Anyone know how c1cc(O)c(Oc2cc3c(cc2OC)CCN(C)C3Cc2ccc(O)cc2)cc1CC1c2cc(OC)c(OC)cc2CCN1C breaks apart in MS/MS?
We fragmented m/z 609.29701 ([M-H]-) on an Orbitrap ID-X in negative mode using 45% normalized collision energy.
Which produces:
mass:
282.11353, 106.04188, 250.08716, 297.13675, 121.02914
rel. int.:
100, 53, 23, 12, 8
